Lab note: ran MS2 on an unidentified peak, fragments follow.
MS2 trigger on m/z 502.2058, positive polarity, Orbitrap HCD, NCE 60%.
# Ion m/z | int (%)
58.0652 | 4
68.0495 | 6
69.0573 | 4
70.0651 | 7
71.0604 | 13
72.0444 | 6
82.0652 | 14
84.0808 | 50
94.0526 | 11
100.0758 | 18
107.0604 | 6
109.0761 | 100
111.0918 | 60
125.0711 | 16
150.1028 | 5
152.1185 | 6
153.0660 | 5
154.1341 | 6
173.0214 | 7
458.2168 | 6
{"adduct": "[M+H]+", "neutral_mass": "501.1988", "precursor_ion": "C25H27F3N5O3+", "fragments": "458.2168 C24H27F3N5O+, 173.0214 C8H4F3O+, 152.1185 C8H14N3+, 150.1028 C8H12N3+", "neutral_losses": "CO2 (carbon dioxide) to 458.2168", "formula": "C25H26F3N5O3", "rdbe": "14", "smiles": "CN(C)c1nc(Cc2ccc(NC(=O)c3ccc(C(F)(F)F)cc3)cc2)nc(N(C)C)c1CC(=O)O"}
